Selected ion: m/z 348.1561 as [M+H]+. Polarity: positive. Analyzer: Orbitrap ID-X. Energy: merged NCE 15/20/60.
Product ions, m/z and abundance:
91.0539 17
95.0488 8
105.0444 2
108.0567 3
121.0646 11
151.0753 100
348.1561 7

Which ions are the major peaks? 151.0753 C9H11O2+, 121.0646 C8H9O+, 95.0488 C6H7O+, 91.0539 C7H7+. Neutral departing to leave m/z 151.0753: C8H11N3O3. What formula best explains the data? C17H21N3O5. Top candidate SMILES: CCOC(=O)c1cc(C(=O)NCc2cc(OC)cc(OC)c2)nn1C.
